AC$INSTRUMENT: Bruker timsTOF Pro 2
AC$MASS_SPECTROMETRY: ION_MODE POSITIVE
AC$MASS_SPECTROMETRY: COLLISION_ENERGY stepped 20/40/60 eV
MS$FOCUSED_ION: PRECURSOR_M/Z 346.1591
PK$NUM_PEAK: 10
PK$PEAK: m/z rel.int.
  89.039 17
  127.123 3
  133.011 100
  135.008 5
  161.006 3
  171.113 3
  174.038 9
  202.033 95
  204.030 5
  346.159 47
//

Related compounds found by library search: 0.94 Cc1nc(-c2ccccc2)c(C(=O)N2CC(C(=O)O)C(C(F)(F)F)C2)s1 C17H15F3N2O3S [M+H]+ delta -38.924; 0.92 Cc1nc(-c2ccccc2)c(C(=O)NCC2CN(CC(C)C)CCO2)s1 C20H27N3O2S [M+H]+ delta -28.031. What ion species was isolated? [M+H]+. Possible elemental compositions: C18H20F5N (+0.7 ppm), C12H22F3N3O5 (+1.9 ppm), C18H23N3O2S (+2.1 ppm), C12H26Cl2FN5O (+5.7 ppm), C14H29ClFNO3S (-6.5 ppm); 59 CHNOPSFCl formulas within 10 ppm. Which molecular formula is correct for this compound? C18H23N3O2S. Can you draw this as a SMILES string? Cc1nc(-c2ccccc2)c(C(=O)N2CCC(O)(CN(C)C)C2)s1.
